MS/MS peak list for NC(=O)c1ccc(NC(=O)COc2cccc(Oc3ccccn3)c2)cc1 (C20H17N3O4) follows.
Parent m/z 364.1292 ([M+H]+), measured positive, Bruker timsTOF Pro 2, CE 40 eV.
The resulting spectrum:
peak_list:
  132.0447: 100
  120.0447: 50
  200.0707: 39
  172.0761: 25
  160.0399: 24
  347.1032: 24
  105.0337: 19
  188.0713: 16
  105.0577: 14
  121.0290: 12
  104.0494: 10
  77.0390: 8
  170.0604: 8
  228.0657: 8
  149.0717: 7
  106.0652: 7
  92.0495: 6
  187.0636: 5
  78.0340: 5
  227.0820: 5
